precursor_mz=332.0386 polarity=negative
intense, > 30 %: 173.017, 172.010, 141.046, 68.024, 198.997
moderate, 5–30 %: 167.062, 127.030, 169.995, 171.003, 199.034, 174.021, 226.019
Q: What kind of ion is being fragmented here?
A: [M-H]-
Q: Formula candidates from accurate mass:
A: C14H12ClN5OS (+2.3 ppm), C10H11N3O10 (+4.3 ppm), C15H7N7OS (+7.8 ppm), C18H14Cl2FN (-8.6 ppm); 87 CHNOPSFCl formulas within 10 ppm
Q: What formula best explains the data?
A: C14H12ClN5OS
Q: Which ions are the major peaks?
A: 173.017 C9H5N2S-, 172.010 C9H4N2S-, 68.024 C2H2N3-
Q: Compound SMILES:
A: CC(C(=O)Nc1cccnc1-c1ccc(Cl)s1)n1cncn1
Q: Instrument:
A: Bruker timsTOF Pro 2
Q: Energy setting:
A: 60 eV
Q: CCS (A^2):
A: 171.9
